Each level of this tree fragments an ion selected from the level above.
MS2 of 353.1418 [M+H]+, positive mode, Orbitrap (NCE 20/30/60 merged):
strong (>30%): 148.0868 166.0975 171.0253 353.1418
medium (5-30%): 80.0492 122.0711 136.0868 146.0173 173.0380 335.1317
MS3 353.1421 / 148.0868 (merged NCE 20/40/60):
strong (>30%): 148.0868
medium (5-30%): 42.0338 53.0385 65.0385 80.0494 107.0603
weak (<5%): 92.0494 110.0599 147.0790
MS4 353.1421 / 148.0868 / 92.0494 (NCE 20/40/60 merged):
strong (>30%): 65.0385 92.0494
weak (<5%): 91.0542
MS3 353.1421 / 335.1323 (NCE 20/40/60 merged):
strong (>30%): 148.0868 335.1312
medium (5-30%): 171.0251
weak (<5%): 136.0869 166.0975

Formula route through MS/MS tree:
C16H19F2N4O3+, minus C8H9F2NO3 gives C8H10N3+, minus C2H4N2 gives C6H6N+
C16H19F2N4O3+, minus H2O gives C16H17F2N4O2+
Neutral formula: C16H18F2N4O3
Annotated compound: 2,6-difluoro-3-methoxy-N-{[(2R,5S)-5-(3-methyl-1H-1,2,4-triazol-5-yl)oxolan-2-yl]methyl}benzamide
Structure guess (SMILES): COc1ccc(F)c(C(=O)NCC2CCC(c3n[nH]c(C)n3)O2)c1F
